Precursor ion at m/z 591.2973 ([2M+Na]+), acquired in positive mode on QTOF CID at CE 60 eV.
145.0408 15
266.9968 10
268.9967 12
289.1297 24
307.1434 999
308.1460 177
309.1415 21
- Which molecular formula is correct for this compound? C14H21FN2O3
- Composition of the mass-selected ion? C28H42F2N4NaO6+
- Double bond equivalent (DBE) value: 5
- Tentative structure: COCC1(C(N)=O)CCCN1C(=O)C(F)=C1CCCC1
